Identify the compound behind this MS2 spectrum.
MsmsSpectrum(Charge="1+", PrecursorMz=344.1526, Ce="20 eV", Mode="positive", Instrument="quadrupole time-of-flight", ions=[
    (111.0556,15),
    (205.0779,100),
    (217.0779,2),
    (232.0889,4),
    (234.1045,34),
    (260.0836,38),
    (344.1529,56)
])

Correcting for [M+H]+, the parent compound comes out at 344.1526 - 1.0073 = 343.1453 Da.
Taking C17H18FN5O2 from the 51 candidates at 10 ppm (+2.5 ppm error, RDBE 11).
Identify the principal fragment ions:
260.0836 C13H11FN3O2+, loss of C4H8N2
234.1045 C12H13FN3O+, loss of C5H6N2O
232.0889 C12H11FN3O+, loss of C5H8N2O
205.0779 C11H10FN2O+, loss of C6H9N3O
111.0556 C5H7N2O+, loss of C12H12FN3O
Parts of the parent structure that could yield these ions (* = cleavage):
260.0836 *C(=O)N1CC(C)(c2nnc(-c3ccccc3F)o2)C1
234.1045 *N1CC(C)(c2nnc(-c3ccccc3F)o2)C1
232.0889 *N1CC(C)(c2nnc(-c3ccccc3F)o2)C1
111.0556 *C(=O)NCCCC#N
Structure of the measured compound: N-(3-cyanopropyl)-3-[5-(2-fluorophenyl)-1,3,4-oxadiazol-2-yl]-3-methylazetidine-1-carboxamide, C17H18FN5O2, CC1(c2nnc(-c3ccccc3F)o2)CN(C(=O)NCCCC#N)C1.
